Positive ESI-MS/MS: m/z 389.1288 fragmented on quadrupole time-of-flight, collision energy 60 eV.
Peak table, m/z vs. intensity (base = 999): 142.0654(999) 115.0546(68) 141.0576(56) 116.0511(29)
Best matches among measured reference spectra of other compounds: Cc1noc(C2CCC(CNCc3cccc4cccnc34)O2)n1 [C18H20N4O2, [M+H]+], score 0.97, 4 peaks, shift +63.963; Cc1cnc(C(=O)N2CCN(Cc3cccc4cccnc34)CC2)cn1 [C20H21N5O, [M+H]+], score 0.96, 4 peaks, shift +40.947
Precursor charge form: [M+H]+
Assigned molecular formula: C18H20N4O4S
Can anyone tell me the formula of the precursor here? C18H21N4O4S+
Determine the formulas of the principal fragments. 142.0654 C10H8N+
Suggested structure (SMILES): Cc1noc(C2CCC(CNS(=O)(=O)Cc3cccc4cccnc34)O2)n1
